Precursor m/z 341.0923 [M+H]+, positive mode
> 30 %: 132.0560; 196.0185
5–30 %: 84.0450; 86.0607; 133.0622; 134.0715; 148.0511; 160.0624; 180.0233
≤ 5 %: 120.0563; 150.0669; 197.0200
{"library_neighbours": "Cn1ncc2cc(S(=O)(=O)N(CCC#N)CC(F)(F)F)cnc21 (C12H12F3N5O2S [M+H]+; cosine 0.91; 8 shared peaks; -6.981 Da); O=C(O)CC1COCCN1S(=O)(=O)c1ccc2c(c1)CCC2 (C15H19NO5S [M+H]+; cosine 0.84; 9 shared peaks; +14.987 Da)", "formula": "C13H16N4O5S", "smiles": "Cn1ncc2cc(S(=O)(=O)N3CCOCC3CC(=O)O)cnc21", "instrument": "Bruker timsTOF Pro 2", "collision_energy": "40 eV", "ccs": "172.4"}
